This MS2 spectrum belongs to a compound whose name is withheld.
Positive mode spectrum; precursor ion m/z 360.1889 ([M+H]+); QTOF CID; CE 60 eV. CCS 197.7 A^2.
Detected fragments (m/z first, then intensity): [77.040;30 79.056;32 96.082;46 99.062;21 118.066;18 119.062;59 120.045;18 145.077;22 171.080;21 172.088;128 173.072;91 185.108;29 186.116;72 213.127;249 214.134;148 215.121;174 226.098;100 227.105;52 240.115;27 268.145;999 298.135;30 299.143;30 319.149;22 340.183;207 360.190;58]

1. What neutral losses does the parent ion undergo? FH (hydrogen fluoride) to 340.183
2. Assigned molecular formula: C20H23F2N3O
3. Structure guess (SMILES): O=C(Nc1ccc(-c2ncc3n2CCCC3)cc1)C1CCC(F)(F)CC1
4. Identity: 4,4-difluoro-N-(4-{5H,6H,7H,8H-imidazo[1,5-a]pyridin-3-yl}phenyl)cyclohexane-1-carboxamide
